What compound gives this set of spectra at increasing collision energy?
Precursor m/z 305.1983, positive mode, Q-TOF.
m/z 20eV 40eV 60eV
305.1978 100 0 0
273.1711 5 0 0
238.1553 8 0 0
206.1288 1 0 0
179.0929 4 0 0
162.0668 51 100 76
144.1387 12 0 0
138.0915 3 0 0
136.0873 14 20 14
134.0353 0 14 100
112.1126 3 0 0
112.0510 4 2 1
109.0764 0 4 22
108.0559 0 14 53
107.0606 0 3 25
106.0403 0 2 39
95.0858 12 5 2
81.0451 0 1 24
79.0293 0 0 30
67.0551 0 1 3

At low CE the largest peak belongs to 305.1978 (C16H25N4O2+); by high CE, 134.0353 (C6H4N3O+) is largest.
{"adduct": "[M+H]+", "fragments": "162.0668 C8H8N3O+; 144.1387 C8H18NO+; 136.0873 C7H10N3+; 134.0353 C6H4N3O+; 109.0764 C6H9N2+; 108.0559 C5H6N3+; 107.0606 C6H7N2+; 106.0403 C5H4N3+", "formula": "C16H24N4O2", "smiles": "COCCC1(CNC(=O)Nc2cnc(C3CC3)nc2)CCC1"}
